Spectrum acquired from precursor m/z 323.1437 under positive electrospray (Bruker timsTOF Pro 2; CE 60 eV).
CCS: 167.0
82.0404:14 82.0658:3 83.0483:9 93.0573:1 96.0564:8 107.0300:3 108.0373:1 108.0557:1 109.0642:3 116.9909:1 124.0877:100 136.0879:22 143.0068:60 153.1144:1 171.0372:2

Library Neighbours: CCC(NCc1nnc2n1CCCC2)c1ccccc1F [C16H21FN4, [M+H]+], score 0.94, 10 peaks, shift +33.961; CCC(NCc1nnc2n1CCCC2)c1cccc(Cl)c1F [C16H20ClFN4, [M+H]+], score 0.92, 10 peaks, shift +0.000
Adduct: [M+H]+
Candidate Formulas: C14H27O4PS (-1.1 ppm), C16H20ClFN4 (+1.2 ppm), C16H22N2O3S (+4.1 ppm), C13H23F5OS (-7.9 ppm), C16H25ClF2S (+9.5 ppm); 44 CHNOPSFCl formulas within 10 ppm
Formula: C16H20ClFN4
Smiles: CC(C)(NCc1nnc2n1CCCC2)c1cccc(Cl)c1F
Name: [2-(3-chloro-2-fluorophenyl)propan-2-yl]({5H,6H,7H,8H-[1,2,4]triazolo[4,3-a]pyridin-3-yl}methyl)amine
